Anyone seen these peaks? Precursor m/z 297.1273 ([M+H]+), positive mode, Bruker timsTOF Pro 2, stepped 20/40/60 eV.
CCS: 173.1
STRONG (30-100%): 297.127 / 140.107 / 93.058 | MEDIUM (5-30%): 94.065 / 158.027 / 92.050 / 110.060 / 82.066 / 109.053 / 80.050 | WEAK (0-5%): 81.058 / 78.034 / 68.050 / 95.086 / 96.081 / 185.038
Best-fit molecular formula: C14H20N2O3S
Putative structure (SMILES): c1cc(S(=O)(=O)N2CCC(C3CCOC3)C2)cnc1C
